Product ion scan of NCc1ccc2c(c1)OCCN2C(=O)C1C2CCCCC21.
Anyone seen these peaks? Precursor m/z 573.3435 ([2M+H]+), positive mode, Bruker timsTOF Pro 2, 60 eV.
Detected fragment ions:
picco 79.055: 0.08 = C6H7+, picco 95.086: 0.29 = C7H11+
picco 123.081: 0.54 = C8H11O+, picco 148.076: 1.00 = C9H10NO+
picco 162.056: 0.02 = C9H8NO2+, picco 176.072: 0.02 = C10H10NO2+
picco 258.150: 0.06 = C16H20NO2+
Collision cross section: 241.5
